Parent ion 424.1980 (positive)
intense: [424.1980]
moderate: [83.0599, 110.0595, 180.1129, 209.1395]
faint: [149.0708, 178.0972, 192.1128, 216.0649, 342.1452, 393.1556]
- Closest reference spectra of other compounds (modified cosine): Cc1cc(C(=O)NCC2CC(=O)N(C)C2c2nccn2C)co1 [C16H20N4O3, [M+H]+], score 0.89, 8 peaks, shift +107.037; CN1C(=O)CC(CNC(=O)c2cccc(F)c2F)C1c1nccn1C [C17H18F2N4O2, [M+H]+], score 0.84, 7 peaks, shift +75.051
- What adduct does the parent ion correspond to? [M+H]+
- Formulas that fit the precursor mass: C22H25N5O4 (+0.2 ppm), C21H29NO8 (+3.3 ppm), C25H24F3N3 (-3.6 ppm), C21H28F2N3O2P (+4.7 ppm); 58 CHNOPSFCl formulas within 5 ppm
- Neutral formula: C22H25N5O4
- Major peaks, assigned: 209.1395 C10H17N4O+; 192.1128 C10H14N3O+; 180.1129 C9H14N3O+; 110.0595 C6H8NO+; 83.0599 C4H7N2+
- Structure, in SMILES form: CN1C(=O)CC(CNC(=O)CCCN2C(=O)c3ccccc3C2=O)C1c1nccn1C
- Instrument: Orbitrap ID-X
- CE: NCE 20%
